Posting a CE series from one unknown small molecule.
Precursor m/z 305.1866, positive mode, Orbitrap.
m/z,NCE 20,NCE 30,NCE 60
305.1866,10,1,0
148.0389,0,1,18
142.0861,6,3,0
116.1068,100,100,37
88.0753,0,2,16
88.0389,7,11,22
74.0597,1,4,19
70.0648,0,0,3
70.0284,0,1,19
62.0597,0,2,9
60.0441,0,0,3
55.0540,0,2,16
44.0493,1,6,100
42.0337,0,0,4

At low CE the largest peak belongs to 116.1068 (C6H14NO+); by high CE, 44.0493 (C2H6N+) is largest.
Adduct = [M+H]+
Fragments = 148.0389 C8H6NO2+; 116.1068 C6H14NO+; 88.0753 C4H10NO+; 88.0389 C3H6NO2+; 74.0597 C3H8NO+; 70.0284 C3H4NO+; 55.0540 C4H7+; 44.0493 C2H6N+
Formula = C17H24N2O3
Smiles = CC1CCOCCN1C(=O)Nc1cccc2c1OC(C)(C)C2
